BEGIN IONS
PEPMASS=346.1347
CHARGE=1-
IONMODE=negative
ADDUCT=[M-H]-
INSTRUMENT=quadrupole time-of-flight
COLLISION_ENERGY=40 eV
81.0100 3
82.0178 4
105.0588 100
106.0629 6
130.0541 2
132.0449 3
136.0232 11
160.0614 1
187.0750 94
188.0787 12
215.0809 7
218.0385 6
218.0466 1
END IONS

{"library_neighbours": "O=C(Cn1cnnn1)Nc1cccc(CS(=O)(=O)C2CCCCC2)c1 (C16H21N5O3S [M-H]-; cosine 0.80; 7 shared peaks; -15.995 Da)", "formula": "C16H21N5O2S", "groups": "amide, benzene ring", "smiles": "c1(CS(=O)C2CCCCC2)cccc(NC(=O)Cn2cnnn2)c1"}
